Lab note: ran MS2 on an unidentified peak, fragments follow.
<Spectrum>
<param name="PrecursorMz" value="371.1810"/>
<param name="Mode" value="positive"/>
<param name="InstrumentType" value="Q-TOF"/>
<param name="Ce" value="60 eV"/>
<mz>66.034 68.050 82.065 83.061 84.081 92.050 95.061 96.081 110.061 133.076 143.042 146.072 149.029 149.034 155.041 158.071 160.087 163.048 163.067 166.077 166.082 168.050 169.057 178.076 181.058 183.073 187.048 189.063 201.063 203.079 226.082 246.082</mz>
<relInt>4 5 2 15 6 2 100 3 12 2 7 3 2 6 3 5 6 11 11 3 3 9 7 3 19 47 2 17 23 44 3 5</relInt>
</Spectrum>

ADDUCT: [M+H]+
FORMULA: C16H21F3N6O
GROUPS: urea; imidazole; pyrazole; trifluoromethyl
SMILES: Cc1n[nH]cc1CNC(=O)N(C)CC1CCc2nc(C(F)(F)F)cn2C1
